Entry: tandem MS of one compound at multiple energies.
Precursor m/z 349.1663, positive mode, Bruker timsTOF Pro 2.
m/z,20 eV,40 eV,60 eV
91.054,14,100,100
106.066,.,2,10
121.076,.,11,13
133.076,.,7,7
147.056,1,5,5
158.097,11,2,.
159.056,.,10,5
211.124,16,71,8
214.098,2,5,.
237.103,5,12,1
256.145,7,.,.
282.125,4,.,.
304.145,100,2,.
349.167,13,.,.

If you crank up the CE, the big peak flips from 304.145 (C19H18N3O+) to 91.054 (C7H7+).
Question: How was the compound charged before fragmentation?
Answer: [M+H]+
Question: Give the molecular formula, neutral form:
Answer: C20H20N4O2
Question: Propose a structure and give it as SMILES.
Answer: NC(=O)CN(Cc1ccccc1)c1cccc(NC(=O)c2ccc[nH]2)c1
